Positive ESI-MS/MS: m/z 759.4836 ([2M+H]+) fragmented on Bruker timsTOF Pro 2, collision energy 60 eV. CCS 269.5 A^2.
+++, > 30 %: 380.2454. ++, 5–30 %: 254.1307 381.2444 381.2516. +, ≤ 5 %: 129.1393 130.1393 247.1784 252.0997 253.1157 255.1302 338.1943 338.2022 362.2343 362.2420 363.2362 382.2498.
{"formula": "C22H29N5O", "fragments": "380.2454 C22H30N5O+; 362.2343 C22H28N5+; 254.1307 C15H16N3O+; 129.1393 C7H17N2+", "smiles": "Cc1nc2c3ccccc3nn2c(C)c1CCC(=O)N1CCN(C(C)C)CC1", "name": "3-{2,4-dimethylpyrimido[1,2-b]indazol-3-yl}-1-[4-(propan-2-yl)piperazin-1-yl]propan-1-one"}
